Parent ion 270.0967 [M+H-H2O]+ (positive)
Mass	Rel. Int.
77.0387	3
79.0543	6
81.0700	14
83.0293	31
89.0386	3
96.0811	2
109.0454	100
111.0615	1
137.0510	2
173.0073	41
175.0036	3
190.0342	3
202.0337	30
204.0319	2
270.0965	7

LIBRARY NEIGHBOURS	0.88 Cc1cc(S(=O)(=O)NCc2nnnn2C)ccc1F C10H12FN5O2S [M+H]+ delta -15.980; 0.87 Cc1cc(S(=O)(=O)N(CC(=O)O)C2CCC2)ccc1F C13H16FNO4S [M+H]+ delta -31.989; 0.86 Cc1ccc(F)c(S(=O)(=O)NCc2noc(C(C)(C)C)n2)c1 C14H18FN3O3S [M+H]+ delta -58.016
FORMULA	C13H18FNO3S
FRAGMENTS	202.0337 C8H9FNO2S+; 173.0073 C7H6FO2S+; 109.0454 C7H6F+
SMILES	Cc1cc(F)cc(S(=O)(=O)NCC2CCCC2O)c1
INSTRUMENT	Bruker timsTOF Pro 2
COLLISION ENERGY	stepped 20/40/60 eV
CCS	162.3
